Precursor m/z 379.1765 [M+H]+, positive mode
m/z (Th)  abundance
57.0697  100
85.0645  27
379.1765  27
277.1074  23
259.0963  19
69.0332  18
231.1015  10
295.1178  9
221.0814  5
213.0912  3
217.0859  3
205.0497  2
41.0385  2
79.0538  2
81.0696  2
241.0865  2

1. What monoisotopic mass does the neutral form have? 378.1679
2. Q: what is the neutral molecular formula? C20H26O7
3. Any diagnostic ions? 57.0697 = butyl cation
4. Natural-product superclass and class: Terpenoids / Sesquiterpenoids / Germacrane sesquiterpenoids
5. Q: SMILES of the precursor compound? C=C1C(=O)OC2C1CC(=O)C(C)C(O)(C(=O)C=CC)C2OC(=O)C(C)CC
6. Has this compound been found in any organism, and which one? Ratibida columnifera
7. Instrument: Orbitrap ID-X
8. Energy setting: NCE 15/20/60 merged
